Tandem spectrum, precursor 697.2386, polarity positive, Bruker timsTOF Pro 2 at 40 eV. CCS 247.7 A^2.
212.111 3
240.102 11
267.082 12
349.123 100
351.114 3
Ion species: [2M+H]+. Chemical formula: C17H20N2O4S. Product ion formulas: 240.102 C15H14NO2+. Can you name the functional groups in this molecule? amide; sulfonamide; benzene ring; furan. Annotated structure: c1(C)occc1C(=O)N1CCCc2ccc(S(=O)(=O)N(C)C)cc21. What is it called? N,N-dimethyl-1-(2-methylfuran-3-carbonyl)-1,2,3,4-tetrahydroquinoline-7-sulfonamide.
